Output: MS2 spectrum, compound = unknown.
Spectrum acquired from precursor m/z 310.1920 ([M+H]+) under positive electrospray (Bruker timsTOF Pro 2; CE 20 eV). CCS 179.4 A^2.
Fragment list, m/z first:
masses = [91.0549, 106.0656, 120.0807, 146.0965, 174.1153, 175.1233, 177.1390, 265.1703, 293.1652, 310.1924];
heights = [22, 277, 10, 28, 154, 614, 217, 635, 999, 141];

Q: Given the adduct [M+H]+, what is the neutral mass? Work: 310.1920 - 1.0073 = 309.1847 Da.
16 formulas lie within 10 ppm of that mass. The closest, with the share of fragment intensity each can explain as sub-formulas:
C19H23N3O +2.0 ppm, 99%
C9H21F2N9O +3.3 ppm, 90%
C11H27N5O3S +4.1 ppm, 55%
Fragment-based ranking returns C19H23N3O; error = +2.0 ppm, RDBE = 10.
Peak-by-peak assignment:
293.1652 C19H21N2O+, loss of ammonia (H3N)
265.1703 C18H21N2+, loss of formamide (or NH3 + CO) (CH3NO)
177.1390 C11H17N2+, loss of C8H7NO
175.1233 C11H15N2+, loss of C8H9NO
174.1153 C11H14N2+, loss of C8H10NO
106.0656 C7H8N+, loss of C12H16N2O
So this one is (2R)-2-amino-1-[4-(2-methylphenyl)piperazin-1-yl]-2-phenylethan-1-one, C19H23N3O, with SMILES Cc1ccccc1N1CCN(C(=O)C(N)c2ccccc2)CC1.
